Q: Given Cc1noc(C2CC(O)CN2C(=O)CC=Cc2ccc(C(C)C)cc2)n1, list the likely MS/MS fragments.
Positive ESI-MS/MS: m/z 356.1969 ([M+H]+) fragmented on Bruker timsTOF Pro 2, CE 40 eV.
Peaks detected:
major: 86.0604 [C4H8NO+]	117.0704 [C9H9+]
moderate: 115.0549 [C9H7+]	127.0547 [C10H7+]	145.0655 [C10H9O+]	159.1178 [C12H15+]
minor: 68.0496 [C4H6N+]	91.0543 [C7H7+]	170.0929 [C7H12N3O2+]
